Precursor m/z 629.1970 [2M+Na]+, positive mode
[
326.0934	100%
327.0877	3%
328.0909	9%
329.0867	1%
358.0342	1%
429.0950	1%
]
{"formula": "C15H17N3O2S", "instrument": "Bruker timsTOF Pro 2", "collision_energy": "stepped 20/40/60 eV", "ccs": "236.7"}
